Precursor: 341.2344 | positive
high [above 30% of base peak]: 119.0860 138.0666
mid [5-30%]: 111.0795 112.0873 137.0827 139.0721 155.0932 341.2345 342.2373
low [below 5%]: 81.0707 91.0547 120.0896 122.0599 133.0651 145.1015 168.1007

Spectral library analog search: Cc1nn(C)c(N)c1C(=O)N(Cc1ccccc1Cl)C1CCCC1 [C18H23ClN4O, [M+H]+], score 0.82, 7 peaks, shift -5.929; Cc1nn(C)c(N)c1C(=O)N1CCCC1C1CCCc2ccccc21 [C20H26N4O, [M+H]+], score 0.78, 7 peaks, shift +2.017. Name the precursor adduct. [M+H]+. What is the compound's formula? C20H28N4O. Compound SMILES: C1CCCC1(CNC(=O)c1c(C)nn(C)c1N)c1ccc(C)cc1C. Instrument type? Bruker timsTOF Pro 2. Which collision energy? 40 eV. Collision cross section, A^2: 186.9.
